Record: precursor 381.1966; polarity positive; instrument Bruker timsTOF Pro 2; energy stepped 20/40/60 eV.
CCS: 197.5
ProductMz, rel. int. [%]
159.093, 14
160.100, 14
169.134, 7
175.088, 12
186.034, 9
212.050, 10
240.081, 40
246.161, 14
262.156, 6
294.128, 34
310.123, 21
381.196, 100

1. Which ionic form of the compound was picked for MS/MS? [M+H]+
2. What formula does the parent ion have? C18H29N4O3S+
3. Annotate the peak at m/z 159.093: C10H11N2+
4. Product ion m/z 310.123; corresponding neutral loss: C4H9N
5. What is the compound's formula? C18H28N4O3S
6. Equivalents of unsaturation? 7
7. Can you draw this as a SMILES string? CCCC(=O)NC1CCCN(c2ccc(S(=O)(=O)NCC3CC3)cn2)C1
